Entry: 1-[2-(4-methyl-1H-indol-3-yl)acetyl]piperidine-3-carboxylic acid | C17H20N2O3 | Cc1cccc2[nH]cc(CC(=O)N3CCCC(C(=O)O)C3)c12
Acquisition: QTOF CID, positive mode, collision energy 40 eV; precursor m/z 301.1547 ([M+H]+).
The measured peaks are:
84.081: 10, 112.076: 8, 128.071: 2, 130.087: 6, 143.073: 2, 144.081: 100, 172.076: 4
